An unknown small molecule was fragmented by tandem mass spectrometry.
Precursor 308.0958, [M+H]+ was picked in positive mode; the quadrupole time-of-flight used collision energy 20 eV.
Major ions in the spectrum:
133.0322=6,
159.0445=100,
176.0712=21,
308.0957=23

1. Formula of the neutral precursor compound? C15H17NO4S
2. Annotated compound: 7-methyl-N-(3-methyl-1,1-dioxo-1lambda6-thiolan-3-yl)-1-benzofuran-2-carboxamide
3. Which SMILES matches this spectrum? Cc1cccc2cc(C(=O)NC3(C)CCS(=O)(=O)C3)oc12
